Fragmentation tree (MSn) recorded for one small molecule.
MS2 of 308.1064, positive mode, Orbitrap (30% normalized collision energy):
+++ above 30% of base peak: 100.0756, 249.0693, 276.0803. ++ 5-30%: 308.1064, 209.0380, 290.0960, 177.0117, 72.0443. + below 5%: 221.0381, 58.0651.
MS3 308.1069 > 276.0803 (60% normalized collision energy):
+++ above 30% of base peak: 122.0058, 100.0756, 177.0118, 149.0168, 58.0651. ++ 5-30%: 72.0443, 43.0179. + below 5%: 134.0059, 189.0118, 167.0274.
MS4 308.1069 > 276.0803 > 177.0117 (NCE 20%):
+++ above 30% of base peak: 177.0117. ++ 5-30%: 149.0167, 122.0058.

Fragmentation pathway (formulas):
C14H18N3O3S+ -(CH4O)-> C13H14N3O2S+ -(C5H9NO)-> C8H5N2OS+
Q: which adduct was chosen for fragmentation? [M+H]+. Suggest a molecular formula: C14H17N3O3S. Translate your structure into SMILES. O=C(C)NCCCNc1ncc(C(=O)OC)c2sccc12.
